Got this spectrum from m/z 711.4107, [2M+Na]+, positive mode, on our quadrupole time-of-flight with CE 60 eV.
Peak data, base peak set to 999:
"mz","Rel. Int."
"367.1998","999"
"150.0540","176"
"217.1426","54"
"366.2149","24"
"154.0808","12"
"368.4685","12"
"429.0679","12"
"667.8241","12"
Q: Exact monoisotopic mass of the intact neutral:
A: 344.2100
Q: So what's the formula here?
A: C20H28N2O3
Q: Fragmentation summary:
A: 367.1998 C20H28N2NaO3+, 150.0540 C8H8NO2+
Q: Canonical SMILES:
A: C(=O)(O)C1CCCN1CC(=O)NCC1(c2ccccc2)CCCCC1
Q: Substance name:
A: 1-({[(1-phenylcyclohexyl)methyl]carbamoyl}methyl)pyrrolidine-2-carboxylic acid
